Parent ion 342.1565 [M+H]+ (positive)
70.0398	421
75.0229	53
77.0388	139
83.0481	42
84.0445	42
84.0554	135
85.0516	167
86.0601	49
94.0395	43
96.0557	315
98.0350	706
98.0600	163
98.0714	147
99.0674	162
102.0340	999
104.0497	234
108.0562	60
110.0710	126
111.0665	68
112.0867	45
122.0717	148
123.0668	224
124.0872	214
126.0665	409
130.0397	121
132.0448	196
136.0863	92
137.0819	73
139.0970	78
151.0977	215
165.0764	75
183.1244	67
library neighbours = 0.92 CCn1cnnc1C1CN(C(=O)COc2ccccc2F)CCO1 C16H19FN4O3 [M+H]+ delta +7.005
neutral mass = 341.1488
formula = C17H19N5O3
fragments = 126.0665 C5H8N3O+, 102.0340 C7H4N+, 98.0350 C3H4N3O+, 96.0557 C4H6N3+, 70.0398 C2H4N3+
smiles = CCn1cnnc1C1CN(C(=O)COc2ccc(C#N)cc2)CCO1
instrument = Bruker timsTOF Pro 2
collision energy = 60 eV
ccs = 171.2
